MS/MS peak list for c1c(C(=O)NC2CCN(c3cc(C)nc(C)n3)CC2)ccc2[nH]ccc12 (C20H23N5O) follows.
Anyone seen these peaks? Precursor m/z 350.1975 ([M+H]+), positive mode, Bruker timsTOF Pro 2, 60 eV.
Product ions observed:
mass_to_charge: [190.134, 150.103, 144.045, 136.087, 124.088, 116.050, 107.061, 89.039]
relInt: [3, 3, 76, 45, 3, 100, 4, 9]
